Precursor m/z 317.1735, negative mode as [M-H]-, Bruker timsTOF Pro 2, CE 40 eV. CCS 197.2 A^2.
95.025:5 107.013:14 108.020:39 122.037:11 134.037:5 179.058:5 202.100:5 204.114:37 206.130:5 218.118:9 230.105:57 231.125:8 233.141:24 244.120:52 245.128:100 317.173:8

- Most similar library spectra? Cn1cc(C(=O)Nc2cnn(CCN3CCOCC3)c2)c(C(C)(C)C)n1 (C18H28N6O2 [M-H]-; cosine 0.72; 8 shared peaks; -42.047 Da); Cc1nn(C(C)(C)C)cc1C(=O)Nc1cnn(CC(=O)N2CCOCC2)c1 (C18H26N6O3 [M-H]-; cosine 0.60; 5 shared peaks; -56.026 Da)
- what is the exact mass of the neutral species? 318.1804
- Which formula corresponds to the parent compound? C15H22N6O2
- Elucidated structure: Cn1cc(C(=O)Nc2cnn(CC(=O)NC)c2)c(C(C)(C)C)n1
